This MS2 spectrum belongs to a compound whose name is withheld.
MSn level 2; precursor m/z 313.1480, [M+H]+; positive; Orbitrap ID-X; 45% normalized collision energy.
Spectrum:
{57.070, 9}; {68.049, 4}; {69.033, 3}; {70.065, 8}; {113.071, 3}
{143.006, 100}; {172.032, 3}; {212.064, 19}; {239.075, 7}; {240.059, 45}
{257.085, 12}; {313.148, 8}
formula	C16H22ClFN2O
smiles	CC(C)(C)NC(=O)C1CCN(Cc2c(F)cccc2Cl)C1
